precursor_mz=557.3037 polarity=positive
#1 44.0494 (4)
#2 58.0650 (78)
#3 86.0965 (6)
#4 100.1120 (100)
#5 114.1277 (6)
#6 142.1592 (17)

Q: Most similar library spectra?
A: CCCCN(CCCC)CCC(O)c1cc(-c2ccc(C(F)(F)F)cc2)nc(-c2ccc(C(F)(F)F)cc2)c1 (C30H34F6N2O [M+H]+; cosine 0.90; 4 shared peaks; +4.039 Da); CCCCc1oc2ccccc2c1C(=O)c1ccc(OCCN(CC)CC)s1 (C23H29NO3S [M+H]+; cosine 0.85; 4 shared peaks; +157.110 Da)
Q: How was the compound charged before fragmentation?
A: [M+H]+
Q: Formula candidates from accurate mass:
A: C31H44N2O5S (-1.2 ppm), C31H41FN2O6 (+2.8 ppm), C18H41ClF4N10O3 (-4.2 ppm), C28H43ClF2N4O3 (-4.9 ppm); 142 CHNOPSFCl formulas within 5 ppm
Q: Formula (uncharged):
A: C31H44N2O5S
Q: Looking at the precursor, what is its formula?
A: C31H45N2O5S+
Q: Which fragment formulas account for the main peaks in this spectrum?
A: 142.1592 C9H20N+; 114.1277 C7H16N+; 100.1120 C6H14N+
Q: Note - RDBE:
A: 11
Q: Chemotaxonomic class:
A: Organic oxygen compounds > Organooxygen compounds > Carbonyl compounds
Q: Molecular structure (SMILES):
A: CCCCc1oc2ccc(NS(C)(=O)=O)cc2c1C(=O)c1ccc(OCCCN(CCCC)CCCC)cc1
Q: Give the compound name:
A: Dronedarone
Q: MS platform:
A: Orbitrap ID-X
Q: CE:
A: NCE 60%
